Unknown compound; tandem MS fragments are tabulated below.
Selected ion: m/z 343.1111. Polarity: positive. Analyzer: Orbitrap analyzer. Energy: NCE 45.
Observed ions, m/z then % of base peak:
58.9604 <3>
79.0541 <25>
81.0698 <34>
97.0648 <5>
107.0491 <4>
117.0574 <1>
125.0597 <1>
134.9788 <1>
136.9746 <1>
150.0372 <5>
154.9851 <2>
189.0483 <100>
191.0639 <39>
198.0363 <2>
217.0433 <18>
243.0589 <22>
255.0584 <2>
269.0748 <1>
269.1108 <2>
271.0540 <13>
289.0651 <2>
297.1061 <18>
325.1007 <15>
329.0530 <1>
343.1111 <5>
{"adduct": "[M+H]+", "formula": "C18H18N2O3S", "smiles": "Cc1nc(-c2ccc(NC(=O)C3CC=CCC3C(=O)O)cc2)cs1"}
